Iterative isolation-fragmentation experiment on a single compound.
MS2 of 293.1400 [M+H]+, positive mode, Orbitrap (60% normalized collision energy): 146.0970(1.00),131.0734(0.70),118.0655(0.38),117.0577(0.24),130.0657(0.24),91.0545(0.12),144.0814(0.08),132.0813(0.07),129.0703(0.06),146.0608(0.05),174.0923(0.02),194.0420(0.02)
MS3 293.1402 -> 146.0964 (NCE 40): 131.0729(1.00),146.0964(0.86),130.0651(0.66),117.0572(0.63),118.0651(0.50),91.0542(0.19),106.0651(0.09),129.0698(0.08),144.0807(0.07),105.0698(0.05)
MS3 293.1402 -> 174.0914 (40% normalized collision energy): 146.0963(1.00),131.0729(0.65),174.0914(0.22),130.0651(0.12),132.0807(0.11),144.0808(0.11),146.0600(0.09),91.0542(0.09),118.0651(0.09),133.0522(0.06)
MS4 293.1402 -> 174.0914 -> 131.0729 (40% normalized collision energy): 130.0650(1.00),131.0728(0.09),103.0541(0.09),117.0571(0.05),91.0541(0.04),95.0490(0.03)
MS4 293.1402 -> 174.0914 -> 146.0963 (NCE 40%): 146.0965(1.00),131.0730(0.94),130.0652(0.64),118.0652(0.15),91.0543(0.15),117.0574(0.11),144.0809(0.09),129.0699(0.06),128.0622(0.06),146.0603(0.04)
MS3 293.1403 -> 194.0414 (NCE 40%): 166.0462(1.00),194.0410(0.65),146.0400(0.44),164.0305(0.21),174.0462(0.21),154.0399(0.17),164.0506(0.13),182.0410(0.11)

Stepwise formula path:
C17H17N4O+ -(C7H5N3O)-> C10H12N+
C17H17N4O+ -(C6H5N3)-> C11H12NO+ -(C2H3O)-> C9H9N+
C17H17N4O+ -(C6H5N3)-> C11H12NO+ -(CO)-> C10H12N+
1. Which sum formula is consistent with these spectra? C17H16N4O
2. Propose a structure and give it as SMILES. CC1Cc2ccccc2N1C(=O)Cn1nnc2ccccc21
